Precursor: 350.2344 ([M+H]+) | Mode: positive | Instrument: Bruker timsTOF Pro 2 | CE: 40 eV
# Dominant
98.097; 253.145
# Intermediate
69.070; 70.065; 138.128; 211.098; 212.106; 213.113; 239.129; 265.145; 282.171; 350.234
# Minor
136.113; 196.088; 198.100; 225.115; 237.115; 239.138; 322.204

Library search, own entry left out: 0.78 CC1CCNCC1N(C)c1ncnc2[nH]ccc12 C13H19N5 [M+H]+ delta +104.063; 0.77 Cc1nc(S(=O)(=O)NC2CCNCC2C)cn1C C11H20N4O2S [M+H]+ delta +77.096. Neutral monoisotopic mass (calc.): 349.2266. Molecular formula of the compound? C21H27N5. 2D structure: c1cncc(-c2nc3c(c(NCC4CCN4C4CCCC4)n2)CCC3)c1.
